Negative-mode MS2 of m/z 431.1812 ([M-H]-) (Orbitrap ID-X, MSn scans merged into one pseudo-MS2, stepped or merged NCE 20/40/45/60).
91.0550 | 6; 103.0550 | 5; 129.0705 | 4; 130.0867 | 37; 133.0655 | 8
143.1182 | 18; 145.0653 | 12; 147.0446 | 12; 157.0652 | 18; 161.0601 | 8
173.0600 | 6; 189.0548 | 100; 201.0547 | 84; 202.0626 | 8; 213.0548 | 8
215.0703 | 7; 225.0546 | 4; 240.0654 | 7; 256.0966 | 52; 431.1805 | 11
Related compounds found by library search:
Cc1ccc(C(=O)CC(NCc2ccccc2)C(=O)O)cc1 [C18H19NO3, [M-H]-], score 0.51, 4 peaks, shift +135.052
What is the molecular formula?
C22H28N2O7
For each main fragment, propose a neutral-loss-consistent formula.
256.0966 C15H14NO3-, 201.0547 C12H9O3-, 189.0548 C11H9O3-, 143.1182 C7H15N2O-, 130.0867 C6H12NO2-
What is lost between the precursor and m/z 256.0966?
C7H13NO4
Deduced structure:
Cc1c(CCC(=O)NCC(=O)NC(CC(C)C)C(=O)O)c(=O)oc2c(C)c(O)ccc12
Compound:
EiM07-28458
